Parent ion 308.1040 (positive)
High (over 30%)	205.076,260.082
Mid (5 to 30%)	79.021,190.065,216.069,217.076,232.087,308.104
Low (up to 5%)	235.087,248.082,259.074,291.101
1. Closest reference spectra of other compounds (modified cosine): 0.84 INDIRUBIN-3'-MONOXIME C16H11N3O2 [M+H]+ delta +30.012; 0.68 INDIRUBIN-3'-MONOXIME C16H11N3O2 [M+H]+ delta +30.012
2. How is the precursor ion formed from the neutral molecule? [M+H]+
3. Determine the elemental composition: C17H13N3O3
4. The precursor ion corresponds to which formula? C17H14N3O3+
5. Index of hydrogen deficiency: 13
6. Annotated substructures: methoxy; benzene ring; indole
7. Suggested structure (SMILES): COc1ccc2[nH]c(O)c(-c3[nH]c4ccccc4c3N=O)c2c1
8. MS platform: Orbitrap ID-X, MSn scans merged into one pseudo-MS2
9. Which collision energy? NCE 20/30/40/60 merged
